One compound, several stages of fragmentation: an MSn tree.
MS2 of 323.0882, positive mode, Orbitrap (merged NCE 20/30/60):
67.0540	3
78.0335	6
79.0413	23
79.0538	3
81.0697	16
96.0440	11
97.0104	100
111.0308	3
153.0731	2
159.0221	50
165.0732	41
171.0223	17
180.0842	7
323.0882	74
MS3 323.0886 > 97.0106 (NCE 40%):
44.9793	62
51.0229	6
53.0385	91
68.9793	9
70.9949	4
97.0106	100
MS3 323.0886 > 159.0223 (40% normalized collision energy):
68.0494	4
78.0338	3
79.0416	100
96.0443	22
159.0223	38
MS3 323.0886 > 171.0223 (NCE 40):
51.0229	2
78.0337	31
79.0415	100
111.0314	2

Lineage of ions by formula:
C15H19N2O2S2+ -(C10H14N2O2S)-> C5H5S+
C15H19N2O2S2+ -(C10H12S)-> C5H7N2O2S+
C15H19N2O2S2+ -(C9H12S)-> C6H7N2O2S+
Precursor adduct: [M+H]+
Based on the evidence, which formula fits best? C15H18N2O2S2
Structure, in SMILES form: O=S(=O)(NCC1(c2ccsc2)CCCC1)c1cccnc1
